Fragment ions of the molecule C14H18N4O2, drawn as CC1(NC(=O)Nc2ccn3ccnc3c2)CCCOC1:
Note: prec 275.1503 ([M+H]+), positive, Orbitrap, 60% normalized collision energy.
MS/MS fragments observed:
Big peaks (30-100%)	160.0505 [C8H6N3O+]; 134.0711 [C7H8N3+]
Mid-size peaks (5-30%)	111.0551 [C5H7N2O+]; 137.0345
Small peaks (0-5%)	117.0446 [C7H5N2+]; 121.0647; 93.0445 [C5H5N2+]
